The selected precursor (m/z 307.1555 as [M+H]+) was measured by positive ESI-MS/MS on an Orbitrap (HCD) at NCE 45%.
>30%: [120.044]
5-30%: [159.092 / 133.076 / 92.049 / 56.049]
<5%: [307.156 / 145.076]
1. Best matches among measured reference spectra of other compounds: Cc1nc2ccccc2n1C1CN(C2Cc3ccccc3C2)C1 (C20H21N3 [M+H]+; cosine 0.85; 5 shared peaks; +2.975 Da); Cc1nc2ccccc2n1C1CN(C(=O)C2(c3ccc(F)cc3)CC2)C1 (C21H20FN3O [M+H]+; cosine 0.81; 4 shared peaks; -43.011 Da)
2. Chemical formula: C18H18N4O
3. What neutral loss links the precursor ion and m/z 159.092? C8H8N2O
4. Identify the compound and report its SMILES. Cc1nc2ccccc2n1C1CN(C(=O)Cc2cccnc2)C1
